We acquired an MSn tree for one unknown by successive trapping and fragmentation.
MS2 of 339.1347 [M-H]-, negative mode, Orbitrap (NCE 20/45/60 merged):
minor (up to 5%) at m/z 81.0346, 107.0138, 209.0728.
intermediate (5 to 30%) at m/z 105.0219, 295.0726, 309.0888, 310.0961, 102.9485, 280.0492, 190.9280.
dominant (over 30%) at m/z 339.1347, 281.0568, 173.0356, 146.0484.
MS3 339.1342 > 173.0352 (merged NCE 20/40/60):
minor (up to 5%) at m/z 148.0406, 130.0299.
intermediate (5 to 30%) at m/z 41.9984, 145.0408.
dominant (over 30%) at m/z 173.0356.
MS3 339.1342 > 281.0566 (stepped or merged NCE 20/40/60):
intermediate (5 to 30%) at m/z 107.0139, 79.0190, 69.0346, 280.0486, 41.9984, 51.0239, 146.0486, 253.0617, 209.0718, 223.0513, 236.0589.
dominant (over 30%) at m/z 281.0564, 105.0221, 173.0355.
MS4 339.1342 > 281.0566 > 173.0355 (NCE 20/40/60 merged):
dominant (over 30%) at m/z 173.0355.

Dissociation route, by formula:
C19H19N2O4- -(C10H14O2)-> C9H5N2O2-
C19H19N2O4- -(C4H10)-> C15H9N2O4- -(C6H4O2)-> C9H5N2O2-
{"formula": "C19H20N2O4", "smiles": "c12ccc(NC(=O)c3ccc(OCC)c(OCC)c3)cc1CC(=O)N2"}
